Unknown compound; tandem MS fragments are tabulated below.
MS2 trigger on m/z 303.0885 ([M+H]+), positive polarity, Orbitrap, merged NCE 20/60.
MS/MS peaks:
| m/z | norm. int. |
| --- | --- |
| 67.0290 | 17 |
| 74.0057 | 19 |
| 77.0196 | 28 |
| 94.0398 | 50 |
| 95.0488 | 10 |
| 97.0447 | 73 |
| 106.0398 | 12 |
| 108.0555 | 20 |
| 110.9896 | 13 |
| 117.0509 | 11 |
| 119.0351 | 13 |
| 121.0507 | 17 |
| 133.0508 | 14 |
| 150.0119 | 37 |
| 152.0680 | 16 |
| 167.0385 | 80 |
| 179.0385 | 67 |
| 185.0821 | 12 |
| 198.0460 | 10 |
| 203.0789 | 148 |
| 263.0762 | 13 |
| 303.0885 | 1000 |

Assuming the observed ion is [M+H]+, M is 303.0885 - 1.0073 = 302.0812 Da.
Mass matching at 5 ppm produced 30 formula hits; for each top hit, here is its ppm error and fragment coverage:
C12H13F3N4S -0.3 ppm, 95%
C10H10N10S +0.5 ppm, 77%
C11H12F2N4O4 -4.8 ppm, 66%
Fragment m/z 97.0447 (C6H6F+) is derivable from C12H13F3N4S only; C10H10N10S lacks the atoms for it.
Selected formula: C12H13F3N4S (error -0.3 ppm, RDBE 7).
Main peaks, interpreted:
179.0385 C7H7N4S+, loss of C5H7F3
167.0385 C6H7N4S+, loss of C6H7F3
150.0119 C6H4N3S+, loss of C6H10F3N
97.0447 C6H6F+, loss of C6H8F2N4S
Proposed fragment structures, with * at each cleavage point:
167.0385 *N(*)c1nc(SC)ncc1C#N
150.0119 *c1nc(SC)ncc1C#N
Verdict: 2-(methylsulfanyl)-4-[4-(trifluoromethyl)piperidin-1-yl]pyrimidine-5-carbonitrile, formula C12H13F3N4S, SMILES CSc1ncc(C#N)c(N2CCC(C(F)(F)F)CC2)n1.
